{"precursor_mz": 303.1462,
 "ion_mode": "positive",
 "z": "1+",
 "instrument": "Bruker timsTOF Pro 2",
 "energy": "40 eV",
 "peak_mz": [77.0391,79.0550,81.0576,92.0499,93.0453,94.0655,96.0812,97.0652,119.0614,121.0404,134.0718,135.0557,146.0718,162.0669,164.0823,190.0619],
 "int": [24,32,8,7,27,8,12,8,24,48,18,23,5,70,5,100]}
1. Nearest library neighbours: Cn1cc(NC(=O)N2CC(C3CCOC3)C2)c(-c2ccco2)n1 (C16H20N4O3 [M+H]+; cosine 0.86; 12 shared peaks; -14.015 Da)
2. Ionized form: [M+H]+
3. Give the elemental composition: C15H18N4O3
4. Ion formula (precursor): C15H19N4O3+
5. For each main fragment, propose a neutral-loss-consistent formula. 190.0619 C9H8N3O2+; 162.0669 C8H8N3O+; 135.0557 C7H7N2O+; 121.0404 C6H5N2O+; 119.0614 C7H7N2+; 93.0453 C5H5N2+; 79.0550 C6H7+; 77.0391 C6H5+
6. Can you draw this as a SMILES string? Cn1cc(NC(=O)N2CC3C(CO)C3C2)c(-c2ccco2)n1
